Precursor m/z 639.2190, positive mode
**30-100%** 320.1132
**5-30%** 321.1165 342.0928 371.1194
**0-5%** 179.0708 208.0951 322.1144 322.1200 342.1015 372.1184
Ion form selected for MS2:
[2M+H]+
Chemical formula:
C16H17NO6
Label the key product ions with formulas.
320.1132 C16H18NO6+
Give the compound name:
5-{[(3,5-dimethoxy-4-methylphenyl)formamido]methyl}furan-2-carboxylic acid
What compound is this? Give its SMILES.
COc1cc(C(=O)NCc2ccc(C(=O)O)o2)cc(OC)c1C
Instrument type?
Bruker timsTOF Pro 2
CE:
20 eV
Collision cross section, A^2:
234.6
